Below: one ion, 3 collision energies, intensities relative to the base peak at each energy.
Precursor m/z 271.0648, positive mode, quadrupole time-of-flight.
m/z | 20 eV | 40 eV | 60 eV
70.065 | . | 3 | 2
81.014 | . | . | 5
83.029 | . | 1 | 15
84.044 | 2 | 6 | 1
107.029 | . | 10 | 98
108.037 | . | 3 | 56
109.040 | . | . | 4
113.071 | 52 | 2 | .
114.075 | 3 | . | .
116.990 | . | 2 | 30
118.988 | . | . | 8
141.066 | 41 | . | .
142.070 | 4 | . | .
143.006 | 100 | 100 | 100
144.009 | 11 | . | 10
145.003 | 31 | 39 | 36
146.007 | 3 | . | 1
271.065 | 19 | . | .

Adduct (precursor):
[M+H]+
Identify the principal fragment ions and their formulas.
143.006 C7H5ClF+, 141.066 C6H9N2O2+, 113.071 C5H9N2O+, 108.037 C7H5F+, 107.029 C7H4F+
Top-ranked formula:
C12H12ClFN2O2
Enter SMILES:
N1(Cc2ccc(Cl)c(F)c2)C(=O)NC(C)(C)C1=O
